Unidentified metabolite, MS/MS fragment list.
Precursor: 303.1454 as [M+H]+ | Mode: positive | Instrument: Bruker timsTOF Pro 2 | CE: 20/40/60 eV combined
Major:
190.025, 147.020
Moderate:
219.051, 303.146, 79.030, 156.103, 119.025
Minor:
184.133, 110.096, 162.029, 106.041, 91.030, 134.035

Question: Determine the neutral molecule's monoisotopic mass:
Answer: 302.1379
Question: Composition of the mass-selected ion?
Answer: C15H19N4O3+
Question: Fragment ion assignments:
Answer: 219.051 C9H7N4O3+, 190.025 C8H4N3O3+, 147.020 C7H3N2O2+, 110.096 C7H12N+
Question: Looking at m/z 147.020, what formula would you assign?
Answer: C7H3N2O2+
Question: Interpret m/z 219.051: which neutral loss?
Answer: C6H12
Question: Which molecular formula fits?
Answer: C15H18N4O3
Question: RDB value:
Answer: 9
Question: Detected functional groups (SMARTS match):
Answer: amide; pyridine; pyrimidine
Question: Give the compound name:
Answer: 6-(2,2,3,3-tetramethylazetidine-1-carbonyl)-1H,2H,3H,4H-pyrido[2,3-d]pyrimidine-2,4-dione
Question: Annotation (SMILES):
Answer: c1(=O)[nH]c(=O)[nH]c2ncc(C(=O)N3CC(C)(C)C3(C)C)cc12
